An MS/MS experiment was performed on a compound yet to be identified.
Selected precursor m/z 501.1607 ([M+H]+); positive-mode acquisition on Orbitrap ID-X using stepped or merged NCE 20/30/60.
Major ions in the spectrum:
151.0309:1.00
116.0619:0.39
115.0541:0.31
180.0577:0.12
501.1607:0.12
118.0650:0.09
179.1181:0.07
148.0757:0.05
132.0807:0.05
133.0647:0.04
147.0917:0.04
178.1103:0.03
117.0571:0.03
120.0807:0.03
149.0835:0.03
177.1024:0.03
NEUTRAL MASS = 500.1537
PRECURSOR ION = C26H30ClN2O4S+
FRAGMENTS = 180.0577 C10H11ClN+; 151.0309 C9H8Cl+; 118.0650 C8H8N+; 116.0619 C9H8+; 115.0541 C9H7+
FORMULA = C26H29ClN2O4S
RDBE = 13
CLASS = Benzene and substituted derivatives / Sulfanilides
GROUPS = alcohol, methoxy, tertiary amine, aniline nitrogen, sulfonamide, benzene ring, aryl chloride
SMILES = C(c1ccccc1N(CCO)S(=O)(=O)c1ccc(OC)cc1)N(C)CC=Cc1ccc(Cl)cc1
NAME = kn-93
